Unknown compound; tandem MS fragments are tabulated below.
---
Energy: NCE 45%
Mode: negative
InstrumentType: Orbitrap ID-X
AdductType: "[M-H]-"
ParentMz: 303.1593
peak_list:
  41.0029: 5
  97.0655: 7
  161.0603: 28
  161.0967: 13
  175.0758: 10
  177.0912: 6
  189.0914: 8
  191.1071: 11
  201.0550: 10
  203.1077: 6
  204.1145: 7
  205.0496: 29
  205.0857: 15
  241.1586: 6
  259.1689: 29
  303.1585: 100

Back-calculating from [M-H]-, 303.1593 + 1.0073 yields a neutral mass of 304.1666 Da.
Neutral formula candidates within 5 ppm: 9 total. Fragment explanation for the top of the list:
C13H25ClN4O2 -0.1 ppm, 54%
C12H25N4O3P +0.5 ppm, 63%
C8H22F2N6O4 -1.6 ppm, 87%
C11H21FN6O3 +2.2 ppm, 61%
C18H24O4 -2.9 ppm, 100%
Looks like C18H24O4 is the answer: fragments fit, -2.9 ppm, RDBE 7.
So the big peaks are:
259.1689 C17H23O2-, loss of carbon dioxide (CO2)
205.0857 C12H13O3-, loss of C6H10O
205.0496 C11H9O4-, loss of C7H14
201.0550 C12H9O3-, loss of C6H14O
191.1071 C12H15O2-, loss of C6H8O2
161.0967 C11H13O-, loss of C7H10O3
161.0603 C10H9O2-, loss of C8H14O2
Substructures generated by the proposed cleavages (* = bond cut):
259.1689 *c1c(CC(*)CCC=CC)cc(O)c(CCCC)c1O
205.0857 *Cc1cc(O)c(CCCC)c(O)c1C(*)=O
161.0603 *c1cc(O)c(CCCC)c(O)c1*
Which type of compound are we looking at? Benzoic acids and derivatives
It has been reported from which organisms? Crassocephalum crepidioides
Matched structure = (R)-7-butyl-6,8-dihydroxy-3-[(3E)-pent-3-en-1-yl]-3,4-dihydroisochromen-1-one, C18H24O4, CC=CCCC1Cc2cc(O)c(CCCC)c(O)c2C(=O)O1
